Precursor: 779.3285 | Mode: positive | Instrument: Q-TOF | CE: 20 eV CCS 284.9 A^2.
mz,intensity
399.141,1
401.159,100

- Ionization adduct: [2M+Na]+
- Monoisotopic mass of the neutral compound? 378.1692
- Formula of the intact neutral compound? C21H22N4O3
